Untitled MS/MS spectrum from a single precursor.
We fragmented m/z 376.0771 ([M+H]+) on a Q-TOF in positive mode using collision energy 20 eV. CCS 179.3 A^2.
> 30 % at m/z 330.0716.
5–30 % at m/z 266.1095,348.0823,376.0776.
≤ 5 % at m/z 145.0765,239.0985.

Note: [M+H]+ assumed; M = 376.0771 - 1.0073 = 375.0698 Da.
Accurate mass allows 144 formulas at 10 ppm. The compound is C17H14FN3O4S (+2.4 ppm, 12 rings plus double bonds).
MS2 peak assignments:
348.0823 C16H15FN3O3S+, loss of carbon monoxide (CO)
330.0716 C16H13FN3O2S+, loss of formic acid (or H2O + CO) (CH2O2)
145.0765 C9H9N2+, loss of C8H6FNO4S
Output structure O=C(O)Cc1cccc(NS(=O)(=O)c2cnn(-c3ccccc3F)c2)c1, formula C17H14FN3O4S.
